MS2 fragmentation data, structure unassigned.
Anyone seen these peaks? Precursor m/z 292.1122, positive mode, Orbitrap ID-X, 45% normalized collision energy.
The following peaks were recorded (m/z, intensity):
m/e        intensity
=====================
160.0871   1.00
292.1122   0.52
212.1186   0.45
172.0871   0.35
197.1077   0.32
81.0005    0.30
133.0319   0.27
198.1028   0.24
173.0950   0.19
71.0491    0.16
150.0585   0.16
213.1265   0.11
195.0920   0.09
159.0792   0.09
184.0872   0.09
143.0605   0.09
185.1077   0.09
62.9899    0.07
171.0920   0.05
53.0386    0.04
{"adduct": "[M+H]+", "formula": "C14H17N3O2S", "smiles": "Cc1ccc2ncnc(NCC3(S(C)(=O)=O)CC3)c2c1"}
